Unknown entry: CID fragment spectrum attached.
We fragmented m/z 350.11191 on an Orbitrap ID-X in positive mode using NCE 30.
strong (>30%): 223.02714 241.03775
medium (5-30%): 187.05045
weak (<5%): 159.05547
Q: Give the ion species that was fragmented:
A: [M+H]+
Q: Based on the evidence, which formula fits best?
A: C14H16ClN7O2
Q: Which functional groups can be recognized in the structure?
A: amide, urea, benzene ring, aryl chloride
Q: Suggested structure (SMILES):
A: CN(C)c1n[nH]c(NC(=O)c2ccc(Cl)c(N3CCNC3=O)c2)n1
